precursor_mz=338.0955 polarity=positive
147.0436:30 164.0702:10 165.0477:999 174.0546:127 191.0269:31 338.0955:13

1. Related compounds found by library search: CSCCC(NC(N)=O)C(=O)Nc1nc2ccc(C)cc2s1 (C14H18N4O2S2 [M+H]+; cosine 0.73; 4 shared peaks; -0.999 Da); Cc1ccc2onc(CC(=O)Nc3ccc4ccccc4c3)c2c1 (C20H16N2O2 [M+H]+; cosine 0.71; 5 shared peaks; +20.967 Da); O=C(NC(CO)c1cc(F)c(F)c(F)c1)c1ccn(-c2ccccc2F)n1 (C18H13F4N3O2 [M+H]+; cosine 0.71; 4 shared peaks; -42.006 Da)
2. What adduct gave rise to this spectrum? [M+H]+
3. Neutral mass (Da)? 337.0885
4. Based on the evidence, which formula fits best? C18H15N3O2S
5. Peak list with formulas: 191.0269 C9H7N2OS+, 174.0546 C10H8NO2+, 165.0477 C8H9N2S+
6. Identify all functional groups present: amide, benzene ring, thiazole
7. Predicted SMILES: Cc1ccc2nc(NC(=O)Cc3noc4ccc(C)cc34)sc2c1
8. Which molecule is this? 2-(5-methyl-1,2-benzisoxazol-3-yl)-N-(6-methyl-1,3-benzothiazol-2-yl)acetamide
9. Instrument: Orbitrap ID-X
10. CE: NCE 30%
